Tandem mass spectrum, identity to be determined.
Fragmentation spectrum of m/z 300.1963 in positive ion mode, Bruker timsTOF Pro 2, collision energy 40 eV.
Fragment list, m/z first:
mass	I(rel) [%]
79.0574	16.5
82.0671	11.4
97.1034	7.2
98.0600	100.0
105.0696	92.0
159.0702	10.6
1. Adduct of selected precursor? [M+H-H2O]+
2. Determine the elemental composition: C19H27NO3
3. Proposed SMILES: Cc1cccc(C2(CNC(=O)C3(O)CCOCC3)CCCC2)c1
